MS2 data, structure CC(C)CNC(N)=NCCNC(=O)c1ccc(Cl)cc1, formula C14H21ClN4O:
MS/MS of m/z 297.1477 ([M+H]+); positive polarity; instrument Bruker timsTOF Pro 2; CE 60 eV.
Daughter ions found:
strong (>30%): 111.000 138.996
medium (5-30%): 75.024
weak (<5%): 74.016 129.011 182.038
